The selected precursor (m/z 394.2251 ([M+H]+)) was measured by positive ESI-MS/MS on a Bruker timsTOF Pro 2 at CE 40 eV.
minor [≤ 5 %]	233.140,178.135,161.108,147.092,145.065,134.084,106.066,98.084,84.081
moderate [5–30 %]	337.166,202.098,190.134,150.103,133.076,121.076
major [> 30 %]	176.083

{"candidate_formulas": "C18H35NO6S (-1.7 ppm), C22H27N5O2 (+3.4 ppm), C17H27F4N5O (+6.7 ppm), C11H29F2N7O6 (+7.8 ppm), C24H28FN3O (-9.7 ppm); 46 CHNOPSFCl formulas within 10 ppm", "formula": "C22H27N5O2", "precursor_ion": "C22H28N5O2+", "fragments": "337.166 C19H21N4O2+, 202.098 C11H12N3O+, 190.134 C11H16N3+, 176.083 C9H10N3O+, 150.103 C8H12N3+, 145.065 C10H9O+, 133.076 C8H9N2+, 121.076 C7H9N2+", "smiles": "CC(NC(=O)NCc1ccc(N2CCN(C)CC2)nc1)c1cc2ccccc2o1"}
